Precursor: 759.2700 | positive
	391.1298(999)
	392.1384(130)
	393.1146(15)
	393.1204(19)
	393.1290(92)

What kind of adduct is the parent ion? [2M+Na]+
Formula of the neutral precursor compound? C17H24N2O5S
Instrument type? Bruker timsTOF Pro 2
Energy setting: 20 eV
CCS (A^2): 266.5
